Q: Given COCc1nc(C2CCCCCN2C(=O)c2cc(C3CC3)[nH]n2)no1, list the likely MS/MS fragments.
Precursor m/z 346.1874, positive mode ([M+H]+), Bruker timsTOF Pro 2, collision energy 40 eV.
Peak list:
77.0389 : 73; 98.0972 : 305; 135.0562 : 1000; 232.1447 : 37
